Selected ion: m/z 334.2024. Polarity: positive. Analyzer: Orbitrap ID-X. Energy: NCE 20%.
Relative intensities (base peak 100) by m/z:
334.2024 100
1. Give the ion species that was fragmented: [M+H]+
2. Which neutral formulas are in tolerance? C16H28FNO5 (-0.1 ppm), C20H23N5 (-0.7 ppm), C17H29F2NOS (+4.0 ppm), C9H25F2N7O4 (+4.5 ppm); 10 CHNOPSFCl formulas within 5 ppm
3. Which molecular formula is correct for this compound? C20H23N5
4. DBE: 12
